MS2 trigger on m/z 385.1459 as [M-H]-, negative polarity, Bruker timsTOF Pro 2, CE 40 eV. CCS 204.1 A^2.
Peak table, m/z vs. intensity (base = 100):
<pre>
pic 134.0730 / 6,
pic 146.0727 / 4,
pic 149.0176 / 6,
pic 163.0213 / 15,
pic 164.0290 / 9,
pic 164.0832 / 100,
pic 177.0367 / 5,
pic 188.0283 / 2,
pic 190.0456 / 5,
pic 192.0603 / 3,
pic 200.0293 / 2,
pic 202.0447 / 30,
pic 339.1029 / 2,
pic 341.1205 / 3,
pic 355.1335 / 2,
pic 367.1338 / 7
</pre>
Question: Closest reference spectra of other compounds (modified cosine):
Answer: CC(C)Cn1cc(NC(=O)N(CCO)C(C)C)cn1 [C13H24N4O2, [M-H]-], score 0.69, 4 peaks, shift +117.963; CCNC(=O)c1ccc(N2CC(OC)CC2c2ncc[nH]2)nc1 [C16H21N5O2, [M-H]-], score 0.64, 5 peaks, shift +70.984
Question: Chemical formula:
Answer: C18H22N6O2S
Question: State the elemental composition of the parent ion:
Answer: C18H21N6O2S-
Question: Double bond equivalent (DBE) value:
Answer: 11
Question: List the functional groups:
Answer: alcohol, morpholine, thiophene, pyrazole, pyrimidine
Question: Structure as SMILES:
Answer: OCCn1nc(-c2cccs2)cc1NCc1cnc(N2CCOCC2)nc1
